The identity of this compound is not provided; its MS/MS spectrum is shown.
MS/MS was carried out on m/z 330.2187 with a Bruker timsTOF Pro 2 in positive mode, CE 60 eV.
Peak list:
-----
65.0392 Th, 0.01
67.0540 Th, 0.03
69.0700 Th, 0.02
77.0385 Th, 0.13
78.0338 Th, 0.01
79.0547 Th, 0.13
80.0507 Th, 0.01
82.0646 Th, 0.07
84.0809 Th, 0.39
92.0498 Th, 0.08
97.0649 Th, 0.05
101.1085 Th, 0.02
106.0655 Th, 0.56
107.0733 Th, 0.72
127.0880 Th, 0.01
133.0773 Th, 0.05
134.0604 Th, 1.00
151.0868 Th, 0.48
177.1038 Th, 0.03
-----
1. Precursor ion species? [M+H]+
2. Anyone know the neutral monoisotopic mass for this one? 329.2103
3. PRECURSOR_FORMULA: C19H28N3O2+
4. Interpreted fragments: 134.0604 C8H8NO+; 107.0733 C7H9N+; 106.0655 C7H8N+
5. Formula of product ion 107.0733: C7H9N+
6. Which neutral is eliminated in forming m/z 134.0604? C11H20N2O
7. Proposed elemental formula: C19H27N3O2
8. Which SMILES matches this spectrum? CCC1CC1C(=O)N1CCC(NC(=O)Cc2cncc(C)c2)CC1
